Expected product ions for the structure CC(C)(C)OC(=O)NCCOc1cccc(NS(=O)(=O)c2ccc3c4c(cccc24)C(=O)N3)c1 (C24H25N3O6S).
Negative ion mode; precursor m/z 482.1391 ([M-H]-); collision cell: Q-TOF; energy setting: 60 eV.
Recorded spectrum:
abundant (> 30 %)	167.038 168.046 [C11H6NO-] 183.033
less abundant (5–30 %)	206.062 247.064 273.067
low abundance (≤ 5 %)	218.062 219.068 234.056 275.082 382.087 [C19H16N3O4S-]
CCS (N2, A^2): 212.6
